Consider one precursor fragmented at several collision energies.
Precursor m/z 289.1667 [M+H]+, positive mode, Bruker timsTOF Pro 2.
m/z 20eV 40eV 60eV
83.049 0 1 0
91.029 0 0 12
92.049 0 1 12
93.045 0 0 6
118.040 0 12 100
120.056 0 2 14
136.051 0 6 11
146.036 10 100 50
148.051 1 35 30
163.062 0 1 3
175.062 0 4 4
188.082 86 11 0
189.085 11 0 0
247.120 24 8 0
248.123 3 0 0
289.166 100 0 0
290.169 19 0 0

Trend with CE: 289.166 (C15H21N4O2+) dominant early, 118.040 (C6H4N3+) dominant late.
Q: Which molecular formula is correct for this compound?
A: C15H20N4O2
Q: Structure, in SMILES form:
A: CC(C)n1ncc2cc(C(=O)NCC3CCOC3)cnc21
